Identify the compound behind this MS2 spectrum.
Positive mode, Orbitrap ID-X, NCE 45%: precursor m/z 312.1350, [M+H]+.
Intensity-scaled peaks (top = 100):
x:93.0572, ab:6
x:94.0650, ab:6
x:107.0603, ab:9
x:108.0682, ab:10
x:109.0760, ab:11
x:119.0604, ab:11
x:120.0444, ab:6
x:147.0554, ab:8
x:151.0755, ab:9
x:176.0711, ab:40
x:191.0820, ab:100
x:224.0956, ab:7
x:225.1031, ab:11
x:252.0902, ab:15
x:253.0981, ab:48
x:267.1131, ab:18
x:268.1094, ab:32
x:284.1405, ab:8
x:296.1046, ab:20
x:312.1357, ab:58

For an [M+H]+ ion, the uncharged species has mass 312.1350 - 1.0073 = 311.1277 Da.
Even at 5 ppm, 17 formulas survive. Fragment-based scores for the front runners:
C10H17N9OS +0.1 ppm, 93%
C14H18FN3O4 -1.3 ppm, 92%
C9H19ClFN7O2 +1.4 ppm, 87%
C8H19FN7O3P +2.0 ppm, 93%
C17H17N3O3 +2.4 ppm, 100%
C17H17N3O3 (+2.4 ppm, RDBE 11) gives the best fit to the product ions.
Fragment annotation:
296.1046 C16H14N3O3+, loss of CH4
268.1094 C15H14N3O2+, loss of C2H4O
253.0981 C15H13N2O2+, loss of C2H5NO
191.0820 C10H11N2O2+, loss of C7H7NO
176.0711 C10H10NO2+, loss of C7H8N2O
Matched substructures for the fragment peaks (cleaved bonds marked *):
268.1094 *NN=C(c1ccc(N)cc1)c1cc(OC)c(OC)cc1*
253.0981 *N=C(c1ccc(N)cc1)c1cc(OC)c(OC)cc1*
Any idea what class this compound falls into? Organoheterocyclic compounds / Benzodiazepines
Best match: CFM-2 (C17H17N3O3), SMILES c1c2c(cc(OC)c1OC)C(c1ccc(N)cc1)=NNC(=O)C2
